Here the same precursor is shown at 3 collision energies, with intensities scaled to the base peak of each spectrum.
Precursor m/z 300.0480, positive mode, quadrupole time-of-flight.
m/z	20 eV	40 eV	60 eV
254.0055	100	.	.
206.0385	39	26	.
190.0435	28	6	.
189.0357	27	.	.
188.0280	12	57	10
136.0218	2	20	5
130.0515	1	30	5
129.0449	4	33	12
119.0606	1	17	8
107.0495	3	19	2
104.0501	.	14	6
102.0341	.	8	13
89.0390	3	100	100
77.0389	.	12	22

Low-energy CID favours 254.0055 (C9H8N3O2S2+), whereas high-energy CID favours 89.0390 (C7H5+).
Q: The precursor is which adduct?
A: [M+H]+
Q: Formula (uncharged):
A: C11H13N3O3S2
Q: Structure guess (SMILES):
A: s1cnnc1NS(=O)(=O)c1cccc(COCC)c1
